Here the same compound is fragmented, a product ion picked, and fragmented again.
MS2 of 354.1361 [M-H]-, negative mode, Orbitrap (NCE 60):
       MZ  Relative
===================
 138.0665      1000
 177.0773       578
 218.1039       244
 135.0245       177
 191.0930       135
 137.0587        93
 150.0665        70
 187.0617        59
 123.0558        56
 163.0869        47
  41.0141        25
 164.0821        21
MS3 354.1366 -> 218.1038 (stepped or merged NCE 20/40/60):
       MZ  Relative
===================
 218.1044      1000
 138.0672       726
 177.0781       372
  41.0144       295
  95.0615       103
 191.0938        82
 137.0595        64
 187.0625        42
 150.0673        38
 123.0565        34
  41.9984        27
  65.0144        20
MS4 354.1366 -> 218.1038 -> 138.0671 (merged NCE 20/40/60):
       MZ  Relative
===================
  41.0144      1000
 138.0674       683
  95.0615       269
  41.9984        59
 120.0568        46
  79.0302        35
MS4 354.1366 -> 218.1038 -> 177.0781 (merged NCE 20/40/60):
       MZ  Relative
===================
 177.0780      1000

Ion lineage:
C18H17FN5O2- -(C8H5FO)-> C10H12N5O- -(C4H4N2)-> C6H8N3O-
C18H17FN5O2- -(C8H5FO)-> C10H12N5O- -(C2H3N)-> C8H9N4O-
Which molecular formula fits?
C18H18FN5O2
Please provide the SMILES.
Cc1cc(NC(=O)Cc2ccc(F)cc2)n(-c2nc(=O)c(C)c(C)[nH]2)n1
